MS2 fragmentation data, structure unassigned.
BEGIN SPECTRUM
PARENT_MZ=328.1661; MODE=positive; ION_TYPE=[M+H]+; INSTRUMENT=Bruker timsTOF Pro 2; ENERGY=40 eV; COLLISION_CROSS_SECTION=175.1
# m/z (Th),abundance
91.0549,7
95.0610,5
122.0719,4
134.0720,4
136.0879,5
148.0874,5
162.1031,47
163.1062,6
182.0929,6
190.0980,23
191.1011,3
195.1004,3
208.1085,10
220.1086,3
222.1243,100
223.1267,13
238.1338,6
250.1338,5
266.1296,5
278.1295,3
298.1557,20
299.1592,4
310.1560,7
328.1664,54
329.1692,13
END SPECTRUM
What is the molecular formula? C18H21N3O3
Predicted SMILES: COC(=O)C1CCc2nnc(C3CCOC3c3ccccc3)n2C1
